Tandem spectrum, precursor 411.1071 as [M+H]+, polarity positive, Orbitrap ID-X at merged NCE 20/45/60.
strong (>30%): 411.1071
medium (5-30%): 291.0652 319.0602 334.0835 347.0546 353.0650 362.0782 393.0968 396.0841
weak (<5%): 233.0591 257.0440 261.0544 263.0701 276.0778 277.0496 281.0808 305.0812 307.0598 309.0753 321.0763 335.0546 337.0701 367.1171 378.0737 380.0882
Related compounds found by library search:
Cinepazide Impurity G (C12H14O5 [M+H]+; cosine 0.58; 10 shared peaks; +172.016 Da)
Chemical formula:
C22H18O8
Elemental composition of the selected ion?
C22H19O8+
What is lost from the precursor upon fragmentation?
CH3 (a methyl radical) to 396.0841
Predicted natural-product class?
Shikimates and Phenylpropanoids / Lignans
Compound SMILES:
COc1cc(-c2c3c(c(O)c4cc5c(cc24)OCO5)COC3=O)cc(OC)c1OC
Proper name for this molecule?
Dehydropodophyllotoxin
Which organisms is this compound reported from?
Hernandia ovigera, Hernandia guianensis, Condea verticillata, Sinopodophyllum hexandrum and others
